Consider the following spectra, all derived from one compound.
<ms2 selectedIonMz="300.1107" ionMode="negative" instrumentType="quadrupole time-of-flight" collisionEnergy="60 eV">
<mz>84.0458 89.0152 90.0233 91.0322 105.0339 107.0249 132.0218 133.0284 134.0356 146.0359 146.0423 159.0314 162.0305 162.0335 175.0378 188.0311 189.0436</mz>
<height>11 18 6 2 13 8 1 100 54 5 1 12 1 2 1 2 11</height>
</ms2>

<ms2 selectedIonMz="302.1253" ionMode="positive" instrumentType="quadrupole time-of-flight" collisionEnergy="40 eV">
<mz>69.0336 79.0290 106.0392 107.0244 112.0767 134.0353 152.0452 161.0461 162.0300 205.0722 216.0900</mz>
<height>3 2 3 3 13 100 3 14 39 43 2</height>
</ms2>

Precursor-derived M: 301.1180 from 300.1107 as [M-H]-, 301.1180 from 302.1253 as [M+H]+.
Anyone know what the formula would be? C14H15N5O3
Key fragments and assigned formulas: from the [M+H]+ precursor, 205.0722 C9H9N4O2+; 162.0300 C7H4N3O2+; 161.0461 C7H5N4O+; 134.0353 C6H4N3O+; 112.0767 C6H10NO+
Tentative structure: O=C(c1ccc2[nH]c(=O)[nH]c2n1)N1CCN(C(=O)C2CC2)C1
